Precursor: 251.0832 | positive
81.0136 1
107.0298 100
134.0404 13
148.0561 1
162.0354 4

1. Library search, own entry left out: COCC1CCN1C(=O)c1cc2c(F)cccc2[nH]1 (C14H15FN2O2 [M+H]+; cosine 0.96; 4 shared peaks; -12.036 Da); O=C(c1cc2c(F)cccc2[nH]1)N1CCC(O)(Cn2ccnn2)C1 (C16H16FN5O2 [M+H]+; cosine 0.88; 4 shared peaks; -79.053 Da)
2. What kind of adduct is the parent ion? [M+H]+
3. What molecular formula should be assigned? C12H11FN2O3
4. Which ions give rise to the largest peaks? 162.0354 C9H5FNO+; 134.0404 C8H5FN+
5. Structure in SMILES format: O=C(O)CCNC(=O)c1cc2c(F)cccc2[nH]1
6. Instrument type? Bruker timsTOF Pro 2
7. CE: 60 eV
8. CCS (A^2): 153.7
